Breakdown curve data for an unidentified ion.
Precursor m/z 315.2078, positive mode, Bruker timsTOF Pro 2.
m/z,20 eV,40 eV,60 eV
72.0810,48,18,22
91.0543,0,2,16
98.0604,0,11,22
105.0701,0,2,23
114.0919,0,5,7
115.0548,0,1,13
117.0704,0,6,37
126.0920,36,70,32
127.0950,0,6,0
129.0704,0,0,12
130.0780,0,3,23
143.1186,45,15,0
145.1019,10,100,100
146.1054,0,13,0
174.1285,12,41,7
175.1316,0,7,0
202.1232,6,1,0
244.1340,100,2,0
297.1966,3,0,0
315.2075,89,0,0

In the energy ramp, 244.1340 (C15H18NO2+) starts as the base peak and 145.1019 (C11H13+) ends as it.
Note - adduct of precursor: [M+H]+
Assigned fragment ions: 244.1340 C15H18NO2+, 174.1285 C12H16N+, 145.1019 C11H13+, 143.1186 C7H15N2O+, 130.0780 C10H10+, 129.0704 C10H9+, 126.0920 C7H12NO+, 117.0704 C9H9+
Proposed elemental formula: C19H26N2O2
Known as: N-[3-oxo-3-(pyrrolidin-1-yl)propyl]-2-(5,6,7,8-tetrahydronaphthalen-2-yl)acetamide
Output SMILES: O=C(Cc1ccc2c(c1)CCCC2)NCCC(=O)N1CCCC1
